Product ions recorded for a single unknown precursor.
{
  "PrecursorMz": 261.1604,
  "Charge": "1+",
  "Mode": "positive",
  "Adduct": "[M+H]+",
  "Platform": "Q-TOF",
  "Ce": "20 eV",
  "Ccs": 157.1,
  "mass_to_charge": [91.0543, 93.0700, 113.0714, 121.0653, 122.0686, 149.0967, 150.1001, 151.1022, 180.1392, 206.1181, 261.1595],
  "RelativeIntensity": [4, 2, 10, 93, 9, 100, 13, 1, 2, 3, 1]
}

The [M+H]+ assignment implies a neutral mass of 261.1604 - 1.0073 = 260.1531 Da.
8 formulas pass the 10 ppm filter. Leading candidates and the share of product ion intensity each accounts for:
C8H20N8S -0.2 ppm, 3%
C12H21FN2O3 -1.9 ppm, 6%
C15H20N2O2 +2.5 ppm, 90%
C13H25O3P -3.9 ppm, 1%
C8H17FN8O +8.4 ppm, 89%
Equal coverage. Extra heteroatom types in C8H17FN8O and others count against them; C15H20N2O2 stands (+2.5 ppm, RDBE 7).
Subformula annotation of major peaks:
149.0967 C10H13O+, loss of C5H8N2O
121.0653 C8H9O+, loss of C7H12N2O
113.0714 C5H9N2O+, loss of C10H12O
91.0543 C7H7+, loss of C8H14N2O2; benzyl/tropylium
Fragment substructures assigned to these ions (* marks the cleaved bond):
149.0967 *C(C)Cc1ccccc1OC
121.0653 *Cc1ccccc1OC
113.0714 *N(C)C(=O)NCC#C
91.0543 *Cc1ccccc1*
Confirmed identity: 1-[1-(2-methoxyphenyl)propan-2-yl]-1-methyl-3-(prop-2-yn-1-yl)urea, C15H20N2O2, C#CCNC(=O)N(C)C(C)Cc1ccccc1OC
This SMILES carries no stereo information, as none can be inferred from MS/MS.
